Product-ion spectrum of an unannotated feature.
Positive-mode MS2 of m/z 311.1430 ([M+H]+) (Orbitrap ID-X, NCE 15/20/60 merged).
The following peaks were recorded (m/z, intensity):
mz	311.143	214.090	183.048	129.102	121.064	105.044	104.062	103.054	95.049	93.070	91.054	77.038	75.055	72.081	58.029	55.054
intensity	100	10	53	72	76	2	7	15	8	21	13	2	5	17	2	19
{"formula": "C15H22N2O3S", "groups": "urea; benzene ring", "smiles": "CC(c1ccc(S(C)(=O)=O)cc1)N(C)C(=O)NC1CCC1"}
